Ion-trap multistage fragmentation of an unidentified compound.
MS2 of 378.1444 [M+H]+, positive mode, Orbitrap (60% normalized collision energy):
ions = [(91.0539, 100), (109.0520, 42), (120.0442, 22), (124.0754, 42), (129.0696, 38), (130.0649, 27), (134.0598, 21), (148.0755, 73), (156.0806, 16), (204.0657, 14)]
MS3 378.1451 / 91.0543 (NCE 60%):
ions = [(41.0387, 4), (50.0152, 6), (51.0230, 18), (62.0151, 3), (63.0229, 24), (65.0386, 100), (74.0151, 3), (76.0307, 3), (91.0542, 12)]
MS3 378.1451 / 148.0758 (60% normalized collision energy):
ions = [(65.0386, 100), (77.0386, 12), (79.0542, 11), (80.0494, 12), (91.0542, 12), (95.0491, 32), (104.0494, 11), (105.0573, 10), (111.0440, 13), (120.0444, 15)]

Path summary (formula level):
C21H20N3O4+, minus C14H13N3O4 gives C7H7+
C21H20N3O4+, minus C12H10N2O3 gives C9H10NO+
{"formula": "C21H19N3O4", "class": "Carboxylic acids and derivatives / Amino acids, peptides, and analogues", "smiles": "CN1C(=O)C(NC(=O)c2cc(Cc3ccccc3)on2)COc2ccccc21"}
